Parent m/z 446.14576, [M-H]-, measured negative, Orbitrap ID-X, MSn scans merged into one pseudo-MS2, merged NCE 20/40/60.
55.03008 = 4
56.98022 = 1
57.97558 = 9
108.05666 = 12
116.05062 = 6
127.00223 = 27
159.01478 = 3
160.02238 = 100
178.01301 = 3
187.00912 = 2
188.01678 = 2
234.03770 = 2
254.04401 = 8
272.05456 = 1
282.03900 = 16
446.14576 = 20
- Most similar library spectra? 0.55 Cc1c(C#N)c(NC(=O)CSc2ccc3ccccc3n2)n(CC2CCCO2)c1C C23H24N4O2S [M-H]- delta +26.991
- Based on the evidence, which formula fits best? C24H22FN5OS
- What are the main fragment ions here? 282.03900 C16H9FNOS-, 254.04401 C15H9FNS-, 160.02238 C9H6NS-, 127.00223 C6H4FS-, 108.05666 C5H6N3-
- Functional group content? amide, benzene ring, indole, piperazine, pyrimidine, aryl fluoride
- SMILES: O=C(Cc1c(Sc2cccc(F)c2)[nH]c2ccccc12)N1CCN(c2ncccn2)CC1
- Best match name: 2-{2-[(3-FLUOROPHENYL)SULFANYL]-1H-INDOL-3-YL}-1-[4-(PYRIMIDIN-2-YL)PIPERAZIN-1-YL]ETHAN-1-ONE
